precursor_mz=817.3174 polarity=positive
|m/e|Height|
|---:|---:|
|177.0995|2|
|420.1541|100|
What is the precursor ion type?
[2M+Na]+
Which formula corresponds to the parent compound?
C21H23N3O5
Write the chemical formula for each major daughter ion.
420.1541 C21H23N3NaO5+
Proposed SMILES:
O=C(Nc1cccc(OCC(=O)N2CCCC2C(=O)NC2CC2)c1)c1ccco1
Q: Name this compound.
N-cyclopropyl-1-{2-[3-(furan-2-amido)phenoxy]acetyl}pyrrolidine-2-carboxamide
Which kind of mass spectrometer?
Bruker timsTOF Pro 2
Energy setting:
60 eV
CCS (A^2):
269.5
